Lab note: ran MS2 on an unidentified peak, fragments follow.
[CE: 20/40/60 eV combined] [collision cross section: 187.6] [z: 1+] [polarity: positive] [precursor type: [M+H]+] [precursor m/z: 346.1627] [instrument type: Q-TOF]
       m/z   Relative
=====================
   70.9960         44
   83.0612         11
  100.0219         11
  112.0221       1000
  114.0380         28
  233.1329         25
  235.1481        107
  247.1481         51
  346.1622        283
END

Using [M+H]+, the arithmetic 346.1627 - 1.0073 gives 345.1554 Da for M.
Mass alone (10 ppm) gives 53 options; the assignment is C15H27N3O2S2, error +2.8 ppm, RDBE 4.
Fragment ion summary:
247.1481 C11H23N2O2S+, loss of C4H5NS
235.1481 C10H23N2O2S+, loss of C5H5NS
112.0221 C5H6NS+, loss of C10H22N2O2S
Assigned: 1-(3,3-dimethylbutanesulfonyl)-4-[(2-methyl-1,3-thiazol-5-yl)methyl]piperazine / C15H27N3O2S2 / c1nc(C)sc1CN1CCN(S(=O)(=O)CCC(C)(C)C)CC1
